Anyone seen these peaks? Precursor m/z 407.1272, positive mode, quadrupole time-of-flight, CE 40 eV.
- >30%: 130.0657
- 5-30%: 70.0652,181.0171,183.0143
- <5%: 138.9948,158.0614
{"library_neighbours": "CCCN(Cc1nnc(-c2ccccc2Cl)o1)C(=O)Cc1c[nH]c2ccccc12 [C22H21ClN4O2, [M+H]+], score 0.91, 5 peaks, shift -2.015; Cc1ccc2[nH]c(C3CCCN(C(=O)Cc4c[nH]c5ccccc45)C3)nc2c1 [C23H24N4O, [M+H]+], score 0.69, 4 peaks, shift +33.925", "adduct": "[M+H]+", "candidate_formulas": "C22H19ClN4O2 (+0.7 ppm), C18H24ClFO7 (+1.1 ppm), C24H19FO5 (-4.3 ppm); 190 CHNOPSFCl formulas within 10 ppm", "formula": "C22H19ClN4O2", "fragments": "181.0171 C8H6ClN2O+, 130.0657 C9H8N+, 70.0652 C4H8N+", "smiles": "Clc1ccccc1-c1nnc(CN(C(=O)Cc2c[nH]c3ccccc23)C2CC2)o1"}
